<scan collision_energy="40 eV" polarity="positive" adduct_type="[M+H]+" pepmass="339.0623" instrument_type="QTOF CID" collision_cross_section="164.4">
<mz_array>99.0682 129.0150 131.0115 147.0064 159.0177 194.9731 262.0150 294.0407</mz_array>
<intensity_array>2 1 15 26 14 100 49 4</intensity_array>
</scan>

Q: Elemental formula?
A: C12H13F3N2O4S
Q: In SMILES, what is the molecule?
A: c1(S(=O)(=O)N2CC(OC)CC2C(N)=O)ccc(F)c(F)c1F
Q: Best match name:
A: (2S,4S)-4-methoxy-1-(2,3,4-trifluorobenzenesulfonyl)pyrrolidine-2-carboxamide
